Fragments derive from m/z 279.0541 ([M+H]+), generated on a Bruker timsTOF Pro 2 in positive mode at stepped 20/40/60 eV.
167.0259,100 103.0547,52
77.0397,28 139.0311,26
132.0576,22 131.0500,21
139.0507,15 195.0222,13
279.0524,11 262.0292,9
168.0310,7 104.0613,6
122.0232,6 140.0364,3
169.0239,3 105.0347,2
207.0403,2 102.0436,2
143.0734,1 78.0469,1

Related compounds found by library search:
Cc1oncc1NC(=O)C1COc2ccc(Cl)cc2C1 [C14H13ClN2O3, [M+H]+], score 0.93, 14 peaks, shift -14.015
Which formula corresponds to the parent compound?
C13H11ClN2O3
Product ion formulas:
262.0292 C13H9ClNO3+; 195.0222 C10H8ClO2+; 167.0259 C9H8ClO+; 139.0507 C6H7N2O2+; 139.0311 C8H8Cl+; 131.0500 C9H7O+; 103.0547 C8H7+; 77.0397 C6H5+
Precursor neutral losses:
H3N (ammonia) to 262.0292
What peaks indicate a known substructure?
77.0397 = phenyl
Output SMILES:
O=C(Nc1cnoc1)C1COc2ccc(Cl)cc2C1
